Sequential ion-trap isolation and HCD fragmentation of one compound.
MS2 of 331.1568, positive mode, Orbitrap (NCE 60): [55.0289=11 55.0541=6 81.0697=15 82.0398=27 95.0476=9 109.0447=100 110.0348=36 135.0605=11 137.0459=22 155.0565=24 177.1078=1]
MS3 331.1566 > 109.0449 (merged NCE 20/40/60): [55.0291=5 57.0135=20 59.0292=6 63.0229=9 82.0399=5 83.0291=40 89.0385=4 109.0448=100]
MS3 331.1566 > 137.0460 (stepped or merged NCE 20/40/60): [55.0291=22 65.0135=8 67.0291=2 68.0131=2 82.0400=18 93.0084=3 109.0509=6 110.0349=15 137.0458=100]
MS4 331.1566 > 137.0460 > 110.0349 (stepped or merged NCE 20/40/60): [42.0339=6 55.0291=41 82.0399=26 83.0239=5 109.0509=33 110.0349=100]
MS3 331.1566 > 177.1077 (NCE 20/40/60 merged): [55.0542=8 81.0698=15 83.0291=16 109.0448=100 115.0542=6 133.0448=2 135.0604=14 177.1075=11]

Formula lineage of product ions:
C17H20FN4O2+ -(C10H14N4O2)-> C7H6F+
C17H20FN4O2+ -(C12H15FO)-> C5H5N4O+ -(CHN)-> C4H4N3O+
C17H20FN4O2+ -(C5H6N4O2)-> C12H14F+
What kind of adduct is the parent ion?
[M+H]+
Determine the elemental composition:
C17H19FN4O2
Output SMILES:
C(=O)(NO)c1cnc(NC2(c3cccc(F)c3)CCCCC2)nc1
